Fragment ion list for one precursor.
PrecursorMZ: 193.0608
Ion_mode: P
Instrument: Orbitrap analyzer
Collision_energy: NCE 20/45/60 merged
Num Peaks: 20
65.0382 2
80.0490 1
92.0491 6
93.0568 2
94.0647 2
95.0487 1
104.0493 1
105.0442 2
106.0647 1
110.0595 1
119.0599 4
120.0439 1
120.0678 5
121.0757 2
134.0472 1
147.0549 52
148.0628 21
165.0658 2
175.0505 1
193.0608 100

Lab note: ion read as [M+H]+, so M = 193.0608 - 1.0073 = 192.0535 Da.
5 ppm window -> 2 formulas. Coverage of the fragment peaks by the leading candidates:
C9H8N2O3 +0.2 ppm, 100%
C7H10F2N2S +1.3 ppm, 20%
Alternative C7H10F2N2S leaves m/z 147.0549 unexplained; C9H8N2O3 annotates it as C8H7N2O+.
C9H8N2O3 accounts for the largest share of fragment intensity and is selected (+0.2 ppm, RDBE 7).
Annotated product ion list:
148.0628 C8H8N2O+, loss of CHO2
147.0549 C8H7N2O+, loss of formic acid (or H2O + CO) (CH2O2)
120.0678 C7H8N2+, loss of C2HO3
119.0599 C7H7N2+, loss of C2H2O3
Spectrum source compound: O=C(O)Cc1ccc2[nH]c(=O)[nH]c2c1, C9H8N2O3.
